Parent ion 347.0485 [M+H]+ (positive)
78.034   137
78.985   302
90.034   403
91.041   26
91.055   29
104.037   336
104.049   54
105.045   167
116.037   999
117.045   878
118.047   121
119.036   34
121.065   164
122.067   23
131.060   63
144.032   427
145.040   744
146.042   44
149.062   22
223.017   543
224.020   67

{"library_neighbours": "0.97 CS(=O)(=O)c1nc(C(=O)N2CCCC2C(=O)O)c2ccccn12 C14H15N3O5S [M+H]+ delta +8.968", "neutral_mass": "346.0406", "formula": "C11H14N4O5S2", "fragments": "145.040 C8H5N2O+, 117.045 C7H5N2+, 116.037 C7H4N2+", "smiles": "O=C(NCCS(N)(=O)=O)c1nc(S(C)(=O)=O)n2ccccc12", "instrument": "Bruker timsTOF Pro 2", "collision_energy": "60 eV", "ccs": "176.9"}
